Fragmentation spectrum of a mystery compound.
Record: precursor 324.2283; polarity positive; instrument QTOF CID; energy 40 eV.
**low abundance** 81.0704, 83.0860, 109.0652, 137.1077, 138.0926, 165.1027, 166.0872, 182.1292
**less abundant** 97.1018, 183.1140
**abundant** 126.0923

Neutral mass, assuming [M+H]+: 324.2283 - 1.0073 = 323.2210 Da.
Taking C17H29N3O3 from the 14 candidates at 10 ppm (+0.4 ppm error, RDBE 5).
Formulas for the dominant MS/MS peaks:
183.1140 C9H15N2O2+, loss of C8H15NO
126.0923 C7H12NO+, loss of C10H18N2O2
97.1018 C7H13+, loss of C10H17N3O3
Cleaved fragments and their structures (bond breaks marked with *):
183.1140 *C1CCC(C(=O)NCC(N)=O)CC1
97.1018 *CC1CCCCC1
Formula C17H29N3O3 - structure NC(=O)CNC(=O)C1CCC(NC(=O)CC2CCCCC2)CC1.
